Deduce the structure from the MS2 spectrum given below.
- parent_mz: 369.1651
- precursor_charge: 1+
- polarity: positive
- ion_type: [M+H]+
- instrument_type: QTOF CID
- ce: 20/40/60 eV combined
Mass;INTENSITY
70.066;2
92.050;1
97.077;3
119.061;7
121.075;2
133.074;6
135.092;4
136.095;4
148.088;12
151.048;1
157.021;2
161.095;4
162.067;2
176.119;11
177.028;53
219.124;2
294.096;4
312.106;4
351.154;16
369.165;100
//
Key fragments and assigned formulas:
351.154 C16H18F3N6+; 177.028 C6H4F3N2O+; 133.074 C8H9N2+
Parent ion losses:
H2O (water) to 351.154
Assigned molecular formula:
C16H19F3N6O
Please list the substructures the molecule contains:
amide, tertiary amine, pyridine, piperazine, pyrazole, trifluoromethyl
Please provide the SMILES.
CN1CCN(c2ccc(NC(=O)c3cnn(CC(F)(F)F)c3)nc2)CC1
